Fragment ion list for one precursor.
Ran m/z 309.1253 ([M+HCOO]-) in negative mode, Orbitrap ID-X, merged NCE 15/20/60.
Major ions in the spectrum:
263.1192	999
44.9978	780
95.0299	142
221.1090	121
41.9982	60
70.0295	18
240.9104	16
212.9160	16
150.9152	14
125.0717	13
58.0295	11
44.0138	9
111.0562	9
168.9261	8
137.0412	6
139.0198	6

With [M+HCOO]- as the ion type, we get M = 309.1253 - 44.9982 = 264.1271.
Accurate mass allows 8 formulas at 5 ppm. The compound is C14H17FN2O2 (-1.2 ppm, 7 rings plus double bonds).
Identify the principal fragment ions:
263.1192 C14H16FN2O2-, loss of formic acid from the adduct (CH2O2)
221.1090 C12H14FN2O-, loss of C3H4O3
95.0299 C6H4F-, loss of C9H14N2O4
41.9982 CNO-, loss of C14H18FNO3; cyanate
The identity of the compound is CC(=O)N1CCC(NC(=O)c2ccc(F)cc2)CC1, formula C14H17FN2O2.
